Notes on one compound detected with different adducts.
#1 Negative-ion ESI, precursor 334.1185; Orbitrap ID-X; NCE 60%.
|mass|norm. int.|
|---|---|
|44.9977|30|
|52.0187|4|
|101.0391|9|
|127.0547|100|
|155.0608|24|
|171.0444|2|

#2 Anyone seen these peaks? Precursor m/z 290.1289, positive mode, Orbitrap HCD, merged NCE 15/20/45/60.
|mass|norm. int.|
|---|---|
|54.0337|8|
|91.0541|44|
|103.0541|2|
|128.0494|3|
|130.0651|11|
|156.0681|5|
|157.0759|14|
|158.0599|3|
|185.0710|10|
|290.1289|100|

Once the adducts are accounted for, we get 289.1203 from 334.1185 as [M+HCOO]-; 289.1216 from 290.1289 as [M+H]+.
1. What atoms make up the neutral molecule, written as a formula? C18H15N3O
2. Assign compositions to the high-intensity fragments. from the [M+HCOO]- precursor, 155.0608 C10H7N2-
3. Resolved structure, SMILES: O=C(NCc1ccccc1)c1cnnc(-c2ccccc2)c1
